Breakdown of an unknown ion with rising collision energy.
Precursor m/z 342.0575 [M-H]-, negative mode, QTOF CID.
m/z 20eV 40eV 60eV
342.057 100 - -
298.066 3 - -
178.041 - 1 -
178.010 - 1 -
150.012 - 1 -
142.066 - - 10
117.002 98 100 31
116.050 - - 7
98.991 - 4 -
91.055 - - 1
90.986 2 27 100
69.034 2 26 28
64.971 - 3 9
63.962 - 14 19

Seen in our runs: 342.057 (C15H17ClNO4S-) tops the low-energy scan, 90.986 (C2H3O2S-) tops the high-energy scan.
1. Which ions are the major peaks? 142.066 C10H8N-, 117.002 C4H5O2S-, 90.986 C2H3O2S-, 63.962 O2S-
2. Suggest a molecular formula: C15H18ClNO4S
3. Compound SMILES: OC(=O)c1cccc(Cl)c1CN(C1CC1)C1CCS(=O)(=O)C1
